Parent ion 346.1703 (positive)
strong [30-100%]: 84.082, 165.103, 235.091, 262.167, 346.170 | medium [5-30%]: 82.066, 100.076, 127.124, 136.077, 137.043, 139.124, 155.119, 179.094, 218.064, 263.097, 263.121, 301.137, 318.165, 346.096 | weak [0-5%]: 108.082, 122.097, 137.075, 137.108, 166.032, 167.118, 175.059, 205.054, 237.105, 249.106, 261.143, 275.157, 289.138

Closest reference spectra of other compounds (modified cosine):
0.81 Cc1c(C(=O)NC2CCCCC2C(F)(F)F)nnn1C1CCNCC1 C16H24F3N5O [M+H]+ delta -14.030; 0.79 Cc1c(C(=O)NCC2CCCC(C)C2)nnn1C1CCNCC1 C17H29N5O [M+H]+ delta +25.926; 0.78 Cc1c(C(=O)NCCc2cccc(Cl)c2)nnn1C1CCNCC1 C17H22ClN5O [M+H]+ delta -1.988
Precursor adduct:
[M+H]+
Top-ranked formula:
C17H23N5OS
Assign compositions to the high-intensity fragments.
262.167 C13H20N5O+; 179.094 C8H11N4O+; 137.043 C8H9S+; 84.082 C5H10N+; 82.066 C5H8N+
Characteristic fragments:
84.082 = tetrahydropyridinium (piperidine type)
What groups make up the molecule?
amide, secondary amine, piperidine, pyrrolidine, thiophene
SMILES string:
Cc1c(C(=O)N2CCCC2c2cccs2)nnn1C1CCNCC1
MS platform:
Bruker timsTOF Pro 2
Energy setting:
20 eV
CCS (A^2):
182.6
